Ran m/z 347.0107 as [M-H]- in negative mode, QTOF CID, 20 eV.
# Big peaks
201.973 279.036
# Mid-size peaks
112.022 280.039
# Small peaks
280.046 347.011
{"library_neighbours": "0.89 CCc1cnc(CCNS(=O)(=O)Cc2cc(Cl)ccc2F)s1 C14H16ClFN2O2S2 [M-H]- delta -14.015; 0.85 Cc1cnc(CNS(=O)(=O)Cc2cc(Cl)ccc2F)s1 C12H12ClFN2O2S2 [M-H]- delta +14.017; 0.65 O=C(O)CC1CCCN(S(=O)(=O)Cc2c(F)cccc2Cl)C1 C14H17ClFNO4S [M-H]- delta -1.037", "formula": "C13H14ClFN2O2S2", "fragments": "201.973 C7H5ClNO2S-, 112.022 C5H6NS-", "rdbe": "7", "smiles": "C(Cc1ncc(C)s1)NS(=O)(=O)Cc1cc(Cl)ccc1F", "name": "1-(5-chloro-2-fluorophenyl)-N-[2-(5-methyl-1,3-thiazol-2-yl)ethyl]methanesulfonamide"}
